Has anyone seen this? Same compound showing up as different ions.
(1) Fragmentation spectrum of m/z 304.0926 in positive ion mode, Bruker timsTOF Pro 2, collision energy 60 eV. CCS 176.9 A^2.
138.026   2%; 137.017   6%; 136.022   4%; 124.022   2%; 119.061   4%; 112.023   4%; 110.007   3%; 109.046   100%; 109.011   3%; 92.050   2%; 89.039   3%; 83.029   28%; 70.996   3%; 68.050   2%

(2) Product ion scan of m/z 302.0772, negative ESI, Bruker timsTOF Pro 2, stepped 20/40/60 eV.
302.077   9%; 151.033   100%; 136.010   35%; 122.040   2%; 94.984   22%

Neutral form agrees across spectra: 303.0853 from 304.0926 as [M+H]+, 303.0845 from 302.0772 as [M-H]-.
Anyone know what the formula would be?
C15H14FN3OS
Peak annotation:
from the [M+H]+ precursor, 137.017 C6H5N2S+, 136.022 C7H6NS+, 109.046 C7H6F+
Candidate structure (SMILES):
Cc1nn(C)c2sc(C(=O)NCc3ccc(F)cc3)cc12
